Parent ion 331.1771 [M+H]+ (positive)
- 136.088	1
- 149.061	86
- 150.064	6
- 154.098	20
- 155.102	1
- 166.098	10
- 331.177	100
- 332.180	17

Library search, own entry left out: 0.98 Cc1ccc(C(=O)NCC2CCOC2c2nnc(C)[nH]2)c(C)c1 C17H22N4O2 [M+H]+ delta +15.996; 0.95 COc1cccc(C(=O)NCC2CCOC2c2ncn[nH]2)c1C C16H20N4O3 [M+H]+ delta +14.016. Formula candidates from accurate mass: C17H22N4O3 (+1.9 ppm), C14H28F2O4S (+6.6 ppm), C12H28F2N4S2 (-7.6 ppm); 38 CHNOPSFCl formulas within 10 ppm. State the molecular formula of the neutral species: C17H22N4O3. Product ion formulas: 166.098 C8H12N3O+; 154.098 C7H12N3O+; 149.061 C9H9O2+. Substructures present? amide; methoxy; benzene ring. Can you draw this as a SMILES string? COc1cc(C)ccc1C(=O)NCC1CCOC1c1nnc(C)[nH]1. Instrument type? Bruker timsTOF Pro 2. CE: 20 eV. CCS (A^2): 181.2.
